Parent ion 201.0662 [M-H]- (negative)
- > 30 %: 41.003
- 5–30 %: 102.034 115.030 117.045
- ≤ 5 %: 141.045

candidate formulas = C6H11ClN6 (+0.5 ppm), C6H10F4N2O (+2.7 ppm), C11H10N2O2 (-3.7 ppm); 4 CHNOPSFCl formulas within 5 ppm
formula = C11H10N2O2
precursor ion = C11H9N2O2-
fragments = 117.045 C7H5N2-; 115.030 C7H3N2-; 102.034 C7H4N-; 41.003 C2HO-
smiles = N#Cc1ccccc1N1CC(C(=O)O)C1
instrument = Orbitrap ID-X
collision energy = NCE 60%
